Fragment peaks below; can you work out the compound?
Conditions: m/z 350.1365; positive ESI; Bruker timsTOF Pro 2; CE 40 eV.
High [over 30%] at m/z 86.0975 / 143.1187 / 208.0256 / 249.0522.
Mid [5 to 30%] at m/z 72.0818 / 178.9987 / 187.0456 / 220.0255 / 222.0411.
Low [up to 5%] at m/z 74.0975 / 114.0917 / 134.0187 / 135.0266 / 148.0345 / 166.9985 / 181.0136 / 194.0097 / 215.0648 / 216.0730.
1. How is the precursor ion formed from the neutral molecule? [M+H]+
2. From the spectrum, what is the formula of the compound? C17H23N3OS2
3. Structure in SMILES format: C(C)N(CC)C(=O)CN1CCc2sc(-c3csc(C)n3)cc2C1
